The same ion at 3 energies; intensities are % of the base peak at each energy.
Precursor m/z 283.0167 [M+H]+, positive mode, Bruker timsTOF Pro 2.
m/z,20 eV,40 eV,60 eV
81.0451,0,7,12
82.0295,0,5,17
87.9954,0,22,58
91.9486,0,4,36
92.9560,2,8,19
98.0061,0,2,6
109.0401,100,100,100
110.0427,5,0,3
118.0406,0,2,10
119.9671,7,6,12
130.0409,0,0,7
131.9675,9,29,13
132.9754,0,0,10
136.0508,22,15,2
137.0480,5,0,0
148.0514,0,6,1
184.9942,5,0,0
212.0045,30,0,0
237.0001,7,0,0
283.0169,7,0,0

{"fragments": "131.9675 C4H3ClNS+, 119.9671 C3H3ClNS+", "formula": "C9H7ClN6OS", "smiles": "Cn1ncc2c(=O)n(Cc3ncc(Cl)s3)nnc21"}
